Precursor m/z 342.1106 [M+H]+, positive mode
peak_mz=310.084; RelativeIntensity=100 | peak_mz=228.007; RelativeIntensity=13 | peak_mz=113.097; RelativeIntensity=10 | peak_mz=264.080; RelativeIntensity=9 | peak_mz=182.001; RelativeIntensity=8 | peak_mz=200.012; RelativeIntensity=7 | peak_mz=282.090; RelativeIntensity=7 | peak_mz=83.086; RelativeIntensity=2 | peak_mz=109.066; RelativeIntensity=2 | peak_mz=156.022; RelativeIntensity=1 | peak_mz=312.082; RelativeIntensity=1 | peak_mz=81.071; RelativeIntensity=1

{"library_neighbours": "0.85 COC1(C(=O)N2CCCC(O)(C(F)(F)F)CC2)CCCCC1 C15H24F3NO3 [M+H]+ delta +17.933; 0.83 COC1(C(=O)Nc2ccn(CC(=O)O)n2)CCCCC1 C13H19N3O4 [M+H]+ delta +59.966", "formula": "C16H20ClNO5", "smiles": "COC1(C(=O)Nc2ccc(OCC(=O)O)c(Cl)c2)CCCCC1", "name": "2-[2-chloro-4-(1-methoxycyclohexaneamido)phenoxy]acetic acid", "instrument": "Bruker timsTOF Pro 2", "collision_energy": "20 eV", "ccs": "184.9"}
